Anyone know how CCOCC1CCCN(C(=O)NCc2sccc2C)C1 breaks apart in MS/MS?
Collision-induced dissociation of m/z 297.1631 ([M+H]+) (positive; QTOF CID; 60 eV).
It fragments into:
67.054 8 C5H7+
77.039 16 C6H5+
78.046 9 C6H6+
79.054 12 C6H7+
81.057 9 C5H7N+
81.071 5 C6H9+
88.040 6
96.081 33 C6H10N+
98.096 14 C6H12N+
111.027 100 C6H7S+
124.076 5 C7H10NO+
CCS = 167.2
